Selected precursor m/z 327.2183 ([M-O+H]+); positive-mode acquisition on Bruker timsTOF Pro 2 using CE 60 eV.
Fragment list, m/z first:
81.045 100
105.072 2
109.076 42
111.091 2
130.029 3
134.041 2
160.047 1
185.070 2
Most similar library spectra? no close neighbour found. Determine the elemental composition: C19H26N4O2. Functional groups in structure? alcohol; urea; benzene ring; imidazole. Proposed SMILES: Cn1ccnc1CC(NC(=O)NC1(CO)CCCC1)c1ccccc1.
